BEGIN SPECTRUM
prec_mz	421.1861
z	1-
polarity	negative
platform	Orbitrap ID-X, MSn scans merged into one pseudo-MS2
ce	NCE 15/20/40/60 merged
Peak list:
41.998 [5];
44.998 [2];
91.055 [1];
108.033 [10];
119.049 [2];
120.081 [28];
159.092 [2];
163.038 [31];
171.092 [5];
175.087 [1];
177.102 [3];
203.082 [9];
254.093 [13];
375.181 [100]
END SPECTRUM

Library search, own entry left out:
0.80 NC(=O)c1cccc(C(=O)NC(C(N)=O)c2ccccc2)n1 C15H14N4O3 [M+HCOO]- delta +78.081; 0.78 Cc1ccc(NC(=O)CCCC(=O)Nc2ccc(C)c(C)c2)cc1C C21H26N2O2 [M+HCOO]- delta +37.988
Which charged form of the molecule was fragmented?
[M+HCOO]-
Which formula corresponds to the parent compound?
C22H24N4O2
Annotate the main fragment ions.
375.181 C22H23N4O2-; 254.093 C14H12N3O2-; 203.082 C11H11N2O2-; 171.092 C11H11N2-; 163.038 C7H5N3O2-; 120.081 C8H10N-; 108.033 C5H4N2O-; 41.998 CNO-
What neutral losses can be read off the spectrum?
CH2O2 (formic acid from the adduct) to 375.181
Structure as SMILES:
c1ccc(C)c(NC(=O)CNC(=O)c2cnn(Cc3ccccc3)c2C)c1C
